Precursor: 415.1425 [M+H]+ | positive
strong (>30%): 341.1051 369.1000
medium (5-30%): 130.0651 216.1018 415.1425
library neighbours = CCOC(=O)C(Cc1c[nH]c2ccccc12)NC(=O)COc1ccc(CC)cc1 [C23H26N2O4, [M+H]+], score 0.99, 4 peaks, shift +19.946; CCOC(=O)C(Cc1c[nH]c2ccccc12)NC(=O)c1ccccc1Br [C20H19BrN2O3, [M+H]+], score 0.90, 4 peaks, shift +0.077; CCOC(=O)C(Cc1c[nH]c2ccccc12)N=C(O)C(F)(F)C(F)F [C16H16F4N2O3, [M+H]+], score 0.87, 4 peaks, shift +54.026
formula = C22H23ClN2O4
neutral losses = C2H6O (ethanol) to 369.1000
smiles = c1cccc2[nH]cc(CC(NC(=O)COc3ccc(Cl)c(C)c3)C(=O)OCC)c12
instrument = Orbitrap ID-X
collision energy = 15% (normalized)
